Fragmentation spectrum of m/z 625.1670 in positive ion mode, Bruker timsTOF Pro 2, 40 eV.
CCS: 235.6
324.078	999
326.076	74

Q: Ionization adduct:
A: [2M+Na]+
Q: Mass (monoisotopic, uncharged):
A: 301.0885
Q: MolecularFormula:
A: C15H15N3O2S
